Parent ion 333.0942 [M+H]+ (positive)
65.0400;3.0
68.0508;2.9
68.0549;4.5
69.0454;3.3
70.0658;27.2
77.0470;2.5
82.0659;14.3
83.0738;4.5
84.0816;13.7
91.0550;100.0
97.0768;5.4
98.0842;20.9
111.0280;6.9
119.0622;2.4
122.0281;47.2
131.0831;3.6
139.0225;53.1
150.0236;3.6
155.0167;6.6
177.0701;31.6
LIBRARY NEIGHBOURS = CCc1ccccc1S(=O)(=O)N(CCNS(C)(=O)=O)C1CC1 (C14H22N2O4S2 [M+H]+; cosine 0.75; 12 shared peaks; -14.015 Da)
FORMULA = C13H20N2O4S2
FRAGMENTS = 139.0225 C7H7OS+; 122.0281 C3H8NO2S+; 91.0550 C7H7+
SMILES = C(CNS(C)(=O)=O)N(C1CC1)S(=O)(=O)c1ccc(C)cc1
INSTRUMENT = Bruker timsTOF Pro 2
COLLISION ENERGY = 40 eV
CCS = 166.3
